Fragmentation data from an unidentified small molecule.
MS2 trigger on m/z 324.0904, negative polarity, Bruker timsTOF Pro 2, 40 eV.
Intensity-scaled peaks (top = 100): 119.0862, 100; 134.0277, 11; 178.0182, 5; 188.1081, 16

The [M-H]- assignment implies a neutral mass of 324.0904 + 1.0073 = 325.0977 Da.
Of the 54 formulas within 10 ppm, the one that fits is C15H19NO5S (-2.2 ppm, RDBE 7).
Taking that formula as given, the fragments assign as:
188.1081 C12H14NO-, loss of C3H4O4S
178.0182 C5H8NO4S-, loss of C10H10O
134.0277 C4H8NO2S-, loss of C11H10O3
119.0862 C9H11-, loss of C6H7NO5S
Likely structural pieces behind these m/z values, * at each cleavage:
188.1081 *CCN(*)C(=O)Cc1ccccc1CC
178.0182 *N1CCS(=O)(=O)CC1C(=O)O
134.0277 *C1CS(=O)(=O)CCN1*
119.0862 *Cc1ccccc1CC
Structure: CCc1ccccc1CC(=O)N1CCS(=O)(=O)CC1C(=O)O (C15H19NO5S).
